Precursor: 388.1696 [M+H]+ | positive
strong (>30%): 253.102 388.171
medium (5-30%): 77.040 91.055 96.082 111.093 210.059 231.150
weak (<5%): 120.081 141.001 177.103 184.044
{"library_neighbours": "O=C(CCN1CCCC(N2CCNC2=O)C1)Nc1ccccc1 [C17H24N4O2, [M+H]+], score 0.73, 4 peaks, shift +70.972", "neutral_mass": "387.1617", "formula": "C20H25N3O3S", "fragments": "231.150 C14H19N2O+, 96.082 C6H10N+, 91.055 C7H7+", "diagnostic_ions": "91.055 = benzyl/tropylium; 77.040 = phenyl", "groups": "amide; tertiary amine; sulfonamide; benzene ring; piperidine", "name": "2-(4-benzenesulfonamidopiperidin-1-yl)-N-benzylacetamide", "smiles": "c1(S(=O)(=O)NC2CCN(CC(=O)NCc3ccccc3)CC2)ccccc1", "instrument": "Bruker timsTOF Pro 2", "collision_energy": "20/40/60 eV combined", "ccs": "203.3"}
